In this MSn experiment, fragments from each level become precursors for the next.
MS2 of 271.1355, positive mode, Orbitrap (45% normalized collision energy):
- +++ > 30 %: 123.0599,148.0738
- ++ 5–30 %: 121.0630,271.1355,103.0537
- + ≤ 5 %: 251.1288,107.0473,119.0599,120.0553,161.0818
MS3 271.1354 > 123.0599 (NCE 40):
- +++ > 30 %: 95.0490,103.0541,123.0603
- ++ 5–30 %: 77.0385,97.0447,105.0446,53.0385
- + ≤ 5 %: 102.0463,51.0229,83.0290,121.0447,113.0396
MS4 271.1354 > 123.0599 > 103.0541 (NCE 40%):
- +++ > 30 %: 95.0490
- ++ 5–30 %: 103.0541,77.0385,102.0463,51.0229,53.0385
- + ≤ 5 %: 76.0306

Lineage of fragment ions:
C15H16FN4+ -(C7H8N4)-> C8H8F+ -(FH)-> C8H7+
Question: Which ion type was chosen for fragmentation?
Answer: [M+H]+
Question: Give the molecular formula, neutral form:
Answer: C15H15FN4
Question: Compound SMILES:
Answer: Cc1ccc(F)c(CNc2cnc3n[nH]c(C)c3c2)c1
